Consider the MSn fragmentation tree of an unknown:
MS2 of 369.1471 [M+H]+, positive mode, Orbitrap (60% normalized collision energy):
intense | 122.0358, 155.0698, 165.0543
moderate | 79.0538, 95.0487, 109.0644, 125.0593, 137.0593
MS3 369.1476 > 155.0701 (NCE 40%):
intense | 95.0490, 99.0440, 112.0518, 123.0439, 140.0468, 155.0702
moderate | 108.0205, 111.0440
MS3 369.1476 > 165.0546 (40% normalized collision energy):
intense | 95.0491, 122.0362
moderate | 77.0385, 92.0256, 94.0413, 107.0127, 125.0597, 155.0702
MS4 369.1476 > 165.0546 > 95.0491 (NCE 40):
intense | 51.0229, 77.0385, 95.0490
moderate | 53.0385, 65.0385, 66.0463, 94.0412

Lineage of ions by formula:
C17H25N2O5S+ -(C8H16N2O2S)-> C9H9O3+ -(C3H2O2)-> C6H7O+
Formula: C17H24N2O5S
Smiles: COc1cc(OC)cc(C(=O)N2CCN(C3CCS(=O)(=O)C3)CC2)c1
